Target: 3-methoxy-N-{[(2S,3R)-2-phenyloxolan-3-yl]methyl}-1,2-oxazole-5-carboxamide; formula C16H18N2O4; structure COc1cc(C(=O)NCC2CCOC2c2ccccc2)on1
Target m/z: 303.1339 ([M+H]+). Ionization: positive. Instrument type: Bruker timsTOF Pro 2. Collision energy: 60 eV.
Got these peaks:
128.063,100 (C10H8+)
126.019,69 (C5H4NO3+)
91.055,29 (C7H7+)
115.055,23 (C9H7+)
127.055,21 (C10H7+)
83.000,13 (C3HNO2+)
70.029,6 (C3H4NO+)
141.070,5 (C11H9+)
116.063,4 (C9H8+)
117.071,4 (C9H9+)
68.997,3 (C3HO2+)
142.079,3 (C11H10+)
